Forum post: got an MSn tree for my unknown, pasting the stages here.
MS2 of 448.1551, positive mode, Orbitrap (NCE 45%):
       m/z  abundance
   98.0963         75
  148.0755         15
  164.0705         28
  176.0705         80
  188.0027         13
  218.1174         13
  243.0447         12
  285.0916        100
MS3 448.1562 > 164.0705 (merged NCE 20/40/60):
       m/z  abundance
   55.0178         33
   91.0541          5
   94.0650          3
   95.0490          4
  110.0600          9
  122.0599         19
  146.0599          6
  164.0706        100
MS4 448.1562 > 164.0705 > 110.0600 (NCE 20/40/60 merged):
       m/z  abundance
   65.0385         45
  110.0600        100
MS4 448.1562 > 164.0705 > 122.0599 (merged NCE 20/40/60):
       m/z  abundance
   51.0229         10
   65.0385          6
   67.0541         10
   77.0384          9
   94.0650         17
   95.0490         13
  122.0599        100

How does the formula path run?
C23H28Cl2N3O2+ -(C14H18Cl2N2)-> C9H10NO2+ -(C3H2O)-> C6H8NO+
C23H28Cl2N3O2+ -(C14H18Cl2N2)-> C9H10NO2+ -(C2H2O)-> C7H8NO+
Precursor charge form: [M+H]+
Best-fit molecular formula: C23H27Cl2N3O2
Ontology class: Organoheterocyclic compounds > Diazinanes > Piperazines
Predicted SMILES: O=C1CCc2ccc(OCCCCN3CCN(c4cccc(Cl)c4Cl)CC3)cc2N1
Known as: Aripiprazole
